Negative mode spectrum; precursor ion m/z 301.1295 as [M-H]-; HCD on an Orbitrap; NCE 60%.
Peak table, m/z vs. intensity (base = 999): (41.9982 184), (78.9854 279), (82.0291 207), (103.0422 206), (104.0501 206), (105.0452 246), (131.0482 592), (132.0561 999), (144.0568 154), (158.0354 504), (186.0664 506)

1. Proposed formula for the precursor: C15H17N4O3-
2. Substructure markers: 41.9982 = cyanate
3. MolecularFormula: C15H18N4O3
4. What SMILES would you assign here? COCCN1CC(C(=O)Nc2ccc3[nH]ncc3c2)CC1=O
